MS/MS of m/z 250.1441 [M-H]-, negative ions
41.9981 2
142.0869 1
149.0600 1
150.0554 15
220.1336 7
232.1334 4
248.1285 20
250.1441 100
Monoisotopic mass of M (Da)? 251.1521
Formulas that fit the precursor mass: C9H22ClN5O (+0.4 ppm), C8H22N5O2P (+1.1 ppm), C12H23F2NS (-2.2 ppm), C14H21NO3 (-3.1 ppm), C7H18FN7O2 (+3.1 ppm)
Elemental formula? C14H21NO3
Functional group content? amide, alcohol, methoxy, benzene ring
Proposed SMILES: COc1cccc(C(=O)NC(CO)CC(C)C)c1
MS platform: Orbitrap ID-X
Which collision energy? NCE 20%
